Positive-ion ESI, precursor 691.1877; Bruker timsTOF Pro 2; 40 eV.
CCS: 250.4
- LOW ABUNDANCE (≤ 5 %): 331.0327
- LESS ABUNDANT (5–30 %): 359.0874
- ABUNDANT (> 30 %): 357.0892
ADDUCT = [2M+Na]+
FORMULA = C16H18N2O4S
